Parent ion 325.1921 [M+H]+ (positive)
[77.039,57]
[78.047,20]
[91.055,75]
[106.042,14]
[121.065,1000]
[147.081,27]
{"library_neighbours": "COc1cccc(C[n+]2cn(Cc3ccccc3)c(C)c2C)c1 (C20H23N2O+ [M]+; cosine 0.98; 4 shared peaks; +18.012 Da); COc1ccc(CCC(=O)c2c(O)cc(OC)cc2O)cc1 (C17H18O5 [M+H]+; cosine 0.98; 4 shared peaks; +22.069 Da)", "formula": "C20H24N2O2", "fragments": "121.065 C8H9O+, 91.055 C7H7+, 77.039 C6H5+", "diagnostic_ions": "77.039 = phenyl", "rdbe": "10", "smiles": "COc1ccc(C2(C(=O)NCc3ccccn3)CCCCC2)cc1", "name": "1-(4-methoxyphenyl)-N-[(pyridin-2-yl)methyl]cyclohexane-1-carboxamide", "instrument": "Bruker timsTOF Pro 2", "collision_energy": "60 eV", "ccs": "182.2"}
